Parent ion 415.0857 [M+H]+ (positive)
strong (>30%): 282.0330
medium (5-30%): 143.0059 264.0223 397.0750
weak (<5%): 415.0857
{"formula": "C21H16ClFN2O4", "precursor_ion": "C21H17ClFN2O4+", "smiles": "O=C(Nc1ccc2c(c1)OCCO2)c1cccn(Cc2c(F)cccc2Cl)c1=O", "instrument": "Orbitrap ID-X", "collision_energy": "NCE 30"}
